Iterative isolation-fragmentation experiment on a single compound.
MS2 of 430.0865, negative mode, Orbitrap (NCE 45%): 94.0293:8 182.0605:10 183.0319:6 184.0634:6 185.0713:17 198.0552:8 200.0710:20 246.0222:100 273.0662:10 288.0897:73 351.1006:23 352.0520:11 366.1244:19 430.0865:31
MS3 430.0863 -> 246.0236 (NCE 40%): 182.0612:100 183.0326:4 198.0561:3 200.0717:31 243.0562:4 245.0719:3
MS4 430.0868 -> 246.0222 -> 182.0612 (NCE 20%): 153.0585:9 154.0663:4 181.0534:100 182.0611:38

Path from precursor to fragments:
C23H16N3O4S- -(C11H8N2O)-> C12H8NO3S- -(O2S)-> C12H8NO-
ADDUCT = [M-H]-
FORMULA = C23H17N3O4S
SMILES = CN1C(=O)c2cccc3c(S(=O)(=O)Nc4ccc(Oc5ccncc5)cc4)ccc1c23
